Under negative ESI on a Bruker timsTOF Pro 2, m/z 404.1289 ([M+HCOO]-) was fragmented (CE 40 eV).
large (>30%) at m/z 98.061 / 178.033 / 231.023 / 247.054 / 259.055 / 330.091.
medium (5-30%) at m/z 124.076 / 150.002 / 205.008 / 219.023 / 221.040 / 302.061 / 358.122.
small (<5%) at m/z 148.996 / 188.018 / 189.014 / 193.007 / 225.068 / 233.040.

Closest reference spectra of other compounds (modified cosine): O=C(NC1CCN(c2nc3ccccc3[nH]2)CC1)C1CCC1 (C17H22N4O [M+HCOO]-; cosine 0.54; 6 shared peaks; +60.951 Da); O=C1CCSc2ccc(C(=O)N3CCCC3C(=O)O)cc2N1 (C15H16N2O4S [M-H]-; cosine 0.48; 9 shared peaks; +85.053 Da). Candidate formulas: C16H15F2N7O (+0.2 ppm), C18H21N3O3S (+0.9 ppm), C11H15F6N7 (+3.9 ppm), C19H22NO4P (+5.7 ppm); 79 CHNOPSFCl formulas within 10 ppm. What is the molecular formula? C18H21N3O3S. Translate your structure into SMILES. C1CSc2ccc(C(=O)N3CC(NC(=O)C4CCC4)C3)cc2NC1=O.
